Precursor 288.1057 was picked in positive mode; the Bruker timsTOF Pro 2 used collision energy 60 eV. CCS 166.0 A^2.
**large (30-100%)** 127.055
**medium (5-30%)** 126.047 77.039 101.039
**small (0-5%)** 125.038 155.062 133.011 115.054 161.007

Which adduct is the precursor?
[M+H-H2O]+
Assigned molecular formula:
C16H19NO3S
Composition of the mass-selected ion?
C16H18NO2S+
Determine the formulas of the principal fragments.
127.055 C10H7+, 126.047 C10H6+, 77.039 C6H5+
What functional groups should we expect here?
alcohol, sulfonamide, benzene ring
Putative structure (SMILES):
c1cc(S(=O)(=O)NCC2CCCC2O)c2ccccc2c1
